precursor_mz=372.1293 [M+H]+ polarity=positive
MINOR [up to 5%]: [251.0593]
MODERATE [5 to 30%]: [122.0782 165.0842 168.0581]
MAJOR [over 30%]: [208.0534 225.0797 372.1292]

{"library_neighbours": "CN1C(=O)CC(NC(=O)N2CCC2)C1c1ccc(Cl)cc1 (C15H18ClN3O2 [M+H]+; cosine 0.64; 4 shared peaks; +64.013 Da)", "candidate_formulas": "C19H24Cl2FNO (+0.3 ppm), C17H20ClF2N3O2 (+2.2 ppm), C11H22ClN5O7 (+3.4 ppm), C13H18F5N5S (+4.6 ppm); 96 CHNOPSFCl formulas within 10 ppm", "formula": "C17H20ClF2N3O2", "fragments": "122.0782 C5H10F2N+", "smiles": "CN1C(=O)CC(NC(=O)NCCC2CC2(F)F)C1c1ccc(Cl)cc1", "instrument": "Bruker timsTOF Pro 2", "collision_energy": "20 eV", "ccs": "183.6"}
